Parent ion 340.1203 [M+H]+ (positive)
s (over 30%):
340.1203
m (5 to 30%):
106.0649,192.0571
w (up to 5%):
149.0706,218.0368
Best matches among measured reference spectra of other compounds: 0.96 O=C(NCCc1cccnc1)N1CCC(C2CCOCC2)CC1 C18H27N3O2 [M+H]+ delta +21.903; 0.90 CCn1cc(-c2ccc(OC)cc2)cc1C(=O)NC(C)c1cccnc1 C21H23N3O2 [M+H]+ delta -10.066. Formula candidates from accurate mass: C11H19ClF5N3O (-1.9 ppm), C19H18ClN3O (-2.4 ppm), C12H14F5N5O (+3.5 ppm); 33 CHNOPSFCl formulas within 5 ppm. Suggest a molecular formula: C19H18ClN3O. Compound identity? 4-(4-CHLOROPHENYL)-1-METHYL-N-[1-(PYRIDIN-3-YL)ETHYL]-1H-PYRROLE-2-CARBOXAMIDE. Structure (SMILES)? O=C(NC(C)c1cccnc1)c1cc(-c2ccc(Cl)cc2)cn1C. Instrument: Orbitrap ID-X. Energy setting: NCE 20.
